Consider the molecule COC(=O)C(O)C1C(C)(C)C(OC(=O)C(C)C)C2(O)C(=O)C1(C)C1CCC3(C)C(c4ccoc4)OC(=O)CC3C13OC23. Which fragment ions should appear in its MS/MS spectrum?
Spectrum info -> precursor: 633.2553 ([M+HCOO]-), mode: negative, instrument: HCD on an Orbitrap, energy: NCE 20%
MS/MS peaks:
87.045:100 "C4H7O2-"
155.071:54 "C8H11O3-"
327.122:43
